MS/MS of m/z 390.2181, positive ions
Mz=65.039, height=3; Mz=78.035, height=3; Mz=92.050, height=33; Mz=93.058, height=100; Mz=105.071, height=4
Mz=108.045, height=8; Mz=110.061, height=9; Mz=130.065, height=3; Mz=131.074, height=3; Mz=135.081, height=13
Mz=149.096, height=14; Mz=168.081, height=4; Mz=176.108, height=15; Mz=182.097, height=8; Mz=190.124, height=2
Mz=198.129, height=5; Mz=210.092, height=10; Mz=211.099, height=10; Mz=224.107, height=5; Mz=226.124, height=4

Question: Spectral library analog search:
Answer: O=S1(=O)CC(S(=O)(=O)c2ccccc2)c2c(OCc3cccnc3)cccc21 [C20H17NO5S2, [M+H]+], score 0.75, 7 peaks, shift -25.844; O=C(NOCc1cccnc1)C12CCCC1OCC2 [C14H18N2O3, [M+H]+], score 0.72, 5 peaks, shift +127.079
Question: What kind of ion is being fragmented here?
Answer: [M+H]+
Question: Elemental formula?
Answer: C24H27N3O2
Question: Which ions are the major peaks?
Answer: 176.108 C11H14NO+; 93.058 C6H7N+; 92.050 C6H6N+
Question: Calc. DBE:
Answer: 13
Question: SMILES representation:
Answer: Cc1cc(CNC2CCOC2c2cccnc2)cc(C)c1OCc1ccccn1
Question: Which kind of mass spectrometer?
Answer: Bruker timsTOF Pro 2
Question: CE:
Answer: 60 eV
Question: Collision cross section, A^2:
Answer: 185.1
